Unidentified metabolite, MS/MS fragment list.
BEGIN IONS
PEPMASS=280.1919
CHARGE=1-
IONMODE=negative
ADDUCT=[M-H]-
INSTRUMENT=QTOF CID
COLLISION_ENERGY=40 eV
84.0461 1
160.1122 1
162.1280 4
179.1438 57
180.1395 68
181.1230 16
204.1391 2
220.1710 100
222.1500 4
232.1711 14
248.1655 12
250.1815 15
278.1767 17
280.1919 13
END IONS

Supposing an [M-H]- ion, M works out to 280.1919 + 1.0073 = 281.1992 Da.
There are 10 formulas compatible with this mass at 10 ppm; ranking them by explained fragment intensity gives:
C16H27NO3 +0.3 ppm, 98%
C10H28N5O2P +4.0 ppm, 88%
C9H24FN7O2 +5.8 ppm, 81%
Fragment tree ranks C16H27NO3 first (+0.3 ppm, RDBE 4).
Sub-formulas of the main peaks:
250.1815 C15H24NO2-, loss of formaldehyde (CH2O)
232.1711 C15H22NO-, loss of CH4O2
220.1710 C14H22NO-, loss of C2H4O2
181.1230 C11H17O2-, loss of C5H9NO
180.1395 C11H18NO-, loss of C5H8O2
Likely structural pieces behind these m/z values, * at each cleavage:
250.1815 *C1(NC(=O)C2CCCC3CCCCC32)CCOC1
180.1395 *NC(=O)C1CCCC2CCCCC21
Result: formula C16H27NO3, SMILES O=C(NC1(CO)CCOC1)C1CCCC2CCCCC21
